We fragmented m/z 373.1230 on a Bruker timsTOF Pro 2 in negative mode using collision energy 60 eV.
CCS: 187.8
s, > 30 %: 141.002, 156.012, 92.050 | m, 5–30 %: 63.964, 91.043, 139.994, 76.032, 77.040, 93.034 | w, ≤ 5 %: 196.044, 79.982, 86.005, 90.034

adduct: [M-H]-
formula: C19H22N2O4S
smiles: CC(CNS(=O)(=O)c1ccc(C(=O)O)cc1)N1CCc2ccccc2C1
name: 4-{[2-(1,2,3,4-tetrahydroisoquinolin-2-yl)propyl]sulfamoyl}benzoic acid
